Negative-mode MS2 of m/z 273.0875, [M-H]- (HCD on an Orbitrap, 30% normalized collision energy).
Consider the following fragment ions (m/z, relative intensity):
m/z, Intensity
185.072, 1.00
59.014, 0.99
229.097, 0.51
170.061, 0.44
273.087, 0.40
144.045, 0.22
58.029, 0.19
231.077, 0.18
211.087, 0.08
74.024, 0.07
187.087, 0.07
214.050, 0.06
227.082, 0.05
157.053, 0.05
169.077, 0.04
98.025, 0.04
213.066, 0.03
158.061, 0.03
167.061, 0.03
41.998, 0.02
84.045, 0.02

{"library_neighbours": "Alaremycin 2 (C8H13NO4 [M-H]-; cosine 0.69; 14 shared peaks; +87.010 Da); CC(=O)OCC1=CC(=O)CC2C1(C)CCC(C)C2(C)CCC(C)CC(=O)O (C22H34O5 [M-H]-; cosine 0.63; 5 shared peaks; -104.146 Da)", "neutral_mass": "274.0954", "formula": "C14H14N2O4", "fragments": "229.097 C13H13N2O2-; 185.072 C11H9N2O-; 170.061 C11H8NO-; 144.045 C9H6NO-; 59.014 C2H3O2-", "class": "Organic acids and derivatives > Carboxylic acids and derivatives > Amino acids, peptides, and analogues", "smiles": "CC(=O)NC(Cc1c[nH]c2ccccc(=O)c12)C(=O)O"}
